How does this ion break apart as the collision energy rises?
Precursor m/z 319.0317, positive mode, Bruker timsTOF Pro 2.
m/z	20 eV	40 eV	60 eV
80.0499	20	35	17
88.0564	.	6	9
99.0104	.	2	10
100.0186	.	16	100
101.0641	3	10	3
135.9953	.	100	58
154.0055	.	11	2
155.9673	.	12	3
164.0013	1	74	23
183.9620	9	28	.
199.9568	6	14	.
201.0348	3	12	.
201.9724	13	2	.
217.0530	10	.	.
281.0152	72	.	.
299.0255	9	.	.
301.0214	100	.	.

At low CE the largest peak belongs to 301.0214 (C12H11ClFN2O2S+); by high CE, 100.0186 (C7H2N+) is largest.
- By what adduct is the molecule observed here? [M+H]+
- Composition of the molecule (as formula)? C12H12ClFN2O3S
- Putative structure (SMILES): N#Cc1c(Cl)cccc1S(=O)(=O)N1CC(F)CC1CO
- Known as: 2-chloro-6-{[(2S,4S)-4-fluoro-2-(hydroxymethyl)pyrrolidin-1-yl]sulfonyl}benzonitrile
